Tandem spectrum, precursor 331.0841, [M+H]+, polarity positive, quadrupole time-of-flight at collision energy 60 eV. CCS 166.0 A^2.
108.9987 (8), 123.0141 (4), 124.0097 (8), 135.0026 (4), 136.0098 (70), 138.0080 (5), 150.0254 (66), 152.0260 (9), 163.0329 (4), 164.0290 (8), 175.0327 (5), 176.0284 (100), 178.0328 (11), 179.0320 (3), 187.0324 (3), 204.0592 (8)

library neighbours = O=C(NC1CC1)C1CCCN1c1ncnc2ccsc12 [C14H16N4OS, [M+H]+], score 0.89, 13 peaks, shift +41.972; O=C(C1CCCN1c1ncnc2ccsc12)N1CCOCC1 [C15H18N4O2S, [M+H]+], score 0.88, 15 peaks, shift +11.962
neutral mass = 330.0762
formula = C13H13F3N4OS
fragments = 204.0592 C10H10N3S+, 175.0327 C9H7N2S+, 163.0329 C8H7N2S+
smiles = O=C(NCC(F)(F)F)C1CCCN1c1ncnc2ccsc12
